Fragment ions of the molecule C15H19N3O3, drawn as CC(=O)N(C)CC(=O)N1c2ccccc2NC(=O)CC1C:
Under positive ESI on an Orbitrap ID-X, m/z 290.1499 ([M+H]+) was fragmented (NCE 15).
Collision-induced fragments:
|| mass || relative abundance % ||
|| 44.0493 || 6 ||
|| 86.0596 || 11 ||
|| 114.0545 || 100 ||
